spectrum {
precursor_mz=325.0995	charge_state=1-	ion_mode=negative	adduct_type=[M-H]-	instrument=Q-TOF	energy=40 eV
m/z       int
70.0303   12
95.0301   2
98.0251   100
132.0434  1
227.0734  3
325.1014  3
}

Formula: C18H15FN2O3
Smiles: O=C1CC(Cc2ccc(NC(=O)c3cccc(F)c3)cc2)C(=O)N1
